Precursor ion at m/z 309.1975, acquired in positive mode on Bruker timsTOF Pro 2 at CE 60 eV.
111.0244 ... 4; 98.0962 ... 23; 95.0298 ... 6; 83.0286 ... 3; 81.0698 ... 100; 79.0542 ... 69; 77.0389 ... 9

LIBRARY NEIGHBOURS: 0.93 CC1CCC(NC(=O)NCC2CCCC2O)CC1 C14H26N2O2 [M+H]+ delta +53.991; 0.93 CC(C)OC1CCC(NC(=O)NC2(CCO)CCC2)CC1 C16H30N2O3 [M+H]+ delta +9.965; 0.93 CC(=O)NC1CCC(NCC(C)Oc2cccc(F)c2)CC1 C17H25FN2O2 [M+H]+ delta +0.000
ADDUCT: [M+H]+
FORMULA: C17H25FN2O2
FRAGMENTS: 98.0962 C6H12N+; 81.0698 C6H9+; 79.0542 C6H7+
DIAGNOSTIC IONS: 77.0389 = phenyl
SMILES: O(CC(C)NC1CCC(NC(C)=O)CC1)c1ccc(F)cc1
